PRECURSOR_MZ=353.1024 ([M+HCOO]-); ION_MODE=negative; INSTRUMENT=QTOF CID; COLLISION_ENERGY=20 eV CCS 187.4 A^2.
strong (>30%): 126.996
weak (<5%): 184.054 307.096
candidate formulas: C14H17ClN4O2 (+0.6 ppm), C11H17F5O4 (-1.6 ppm), C9H20ClF3N4S (-2.4 ppm), C9H18Cl2N8 (+3.4 ppm), C7H19F3N6S2 (-7.4 ppm); 55 CHNOPSFCl formulas within 10 ppm
formula: C14H17ClN4O2
fragments: 307.096 C14H16ClN4O2-; 126.996 C6H4ClO-
neutral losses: CH2O2 (formic acid from the adduct) to 307.096
smiles: CC(CNC(=O)Nc1cnn(C)c1)Oc1ccccc1Cl
